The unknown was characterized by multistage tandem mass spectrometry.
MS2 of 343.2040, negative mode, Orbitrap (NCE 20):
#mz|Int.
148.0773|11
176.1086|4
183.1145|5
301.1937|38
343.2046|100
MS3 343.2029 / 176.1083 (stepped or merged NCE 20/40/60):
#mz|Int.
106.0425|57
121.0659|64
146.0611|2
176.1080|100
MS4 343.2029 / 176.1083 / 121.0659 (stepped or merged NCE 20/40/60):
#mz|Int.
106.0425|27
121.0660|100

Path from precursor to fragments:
C20H27N2O3-, minus C9H13NO2 gives C11H14NO-, minus C3H5N gives C8H9O-
1. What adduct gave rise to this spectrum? [M-H]-
2. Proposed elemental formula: C20H28N2O3
3. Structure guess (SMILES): CCc1cccc2c1OCCC2NC(=O)C1(NC(C)=O)CCCCC1
